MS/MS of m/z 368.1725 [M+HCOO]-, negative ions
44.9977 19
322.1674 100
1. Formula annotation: C18H21N5O
2. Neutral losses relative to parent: CH2O2 (formic acid from the adduct) to 322.1674
3. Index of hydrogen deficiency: 11
4. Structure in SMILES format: Cn1cc(C(=O)Nc2cccc(-c3cn[nH]c3)c2)c(C(C)(C)C)n1
5. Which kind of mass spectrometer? Orbitrap ID-X
6. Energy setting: 15% (normalized)
